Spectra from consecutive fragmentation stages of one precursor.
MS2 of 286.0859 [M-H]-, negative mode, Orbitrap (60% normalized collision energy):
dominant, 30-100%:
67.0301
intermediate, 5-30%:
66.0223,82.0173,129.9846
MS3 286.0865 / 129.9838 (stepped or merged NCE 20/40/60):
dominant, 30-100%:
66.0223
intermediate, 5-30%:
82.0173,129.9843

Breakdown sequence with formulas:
C11H16N3O4S-, minus C8H14NO2 gives C3H2N2O2S-
1. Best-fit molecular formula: C11H17N3O4S
2. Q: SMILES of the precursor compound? O=S(=O)(NC1CCOC2(CCOC2)C1)c1cn[nH]c1
